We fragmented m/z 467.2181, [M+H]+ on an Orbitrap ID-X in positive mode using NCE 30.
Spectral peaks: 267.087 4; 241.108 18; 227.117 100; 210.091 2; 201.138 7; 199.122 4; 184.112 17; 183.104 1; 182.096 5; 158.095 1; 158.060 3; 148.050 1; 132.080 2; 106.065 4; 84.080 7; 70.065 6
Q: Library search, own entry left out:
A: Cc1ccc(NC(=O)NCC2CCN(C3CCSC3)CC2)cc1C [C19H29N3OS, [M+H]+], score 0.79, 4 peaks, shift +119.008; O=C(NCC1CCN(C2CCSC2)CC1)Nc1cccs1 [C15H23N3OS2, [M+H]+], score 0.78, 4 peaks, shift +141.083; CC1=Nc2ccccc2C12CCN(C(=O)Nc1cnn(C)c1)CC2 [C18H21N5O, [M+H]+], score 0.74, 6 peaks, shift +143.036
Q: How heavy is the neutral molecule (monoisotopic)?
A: 466.2117
Q: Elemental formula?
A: C27H26N6O2
Q: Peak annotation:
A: 241.108 C13H13N4O+; 227.117 C14H15N2O+; 184.112 C13H14N+
Q: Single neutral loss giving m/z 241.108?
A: C14H14N2O
Q: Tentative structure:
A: O=C(Nc1cccc(Cn2nc3ccccn3c2=O)c1)N1CCCC(c2cc3ccccc3[nH]2)C1
